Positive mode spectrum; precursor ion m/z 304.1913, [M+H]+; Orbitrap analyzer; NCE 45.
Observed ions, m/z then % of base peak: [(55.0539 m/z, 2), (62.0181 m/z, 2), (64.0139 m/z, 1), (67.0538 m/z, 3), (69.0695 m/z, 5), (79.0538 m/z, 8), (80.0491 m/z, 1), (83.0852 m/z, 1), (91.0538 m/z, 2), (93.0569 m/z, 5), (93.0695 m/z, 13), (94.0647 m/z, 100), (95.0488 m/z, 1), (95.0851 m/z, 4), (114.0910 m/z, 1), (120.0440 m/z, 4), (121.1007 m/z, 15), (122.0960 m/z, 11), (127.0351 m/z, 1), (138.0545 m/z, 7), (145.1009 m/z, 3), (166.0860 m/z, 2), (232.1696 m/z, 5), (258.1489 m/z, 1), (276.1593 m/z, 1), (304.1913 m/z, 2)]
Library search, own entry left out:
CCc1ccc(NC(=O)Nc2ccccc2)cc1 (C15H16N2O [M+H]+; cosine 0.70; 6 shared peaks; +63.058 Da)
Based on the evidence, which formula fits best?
C18H25NO3
Annotated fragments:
121.1007 C9H13+, 94.0647 C6H8N+, 93.0695 C7H9+
Report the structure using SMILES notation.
CCOC(=O)c1ccc(NC(=O)CCC2CCCCC2)cc1
